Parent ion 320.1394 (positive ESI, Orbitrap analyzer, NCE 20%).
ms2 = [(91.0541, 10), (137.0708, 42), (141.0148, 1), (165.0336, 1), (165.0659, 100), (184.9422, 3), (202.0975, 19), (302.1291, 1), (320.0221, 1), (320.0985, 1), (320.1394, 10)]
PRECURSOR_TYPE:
[M+H]+
From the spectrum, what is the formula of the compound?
C16H18FN3O3
Annotated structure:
Cc1ccc(=O)n(C(C)C(=O)NCCOc2ccc(F)cc2)n1
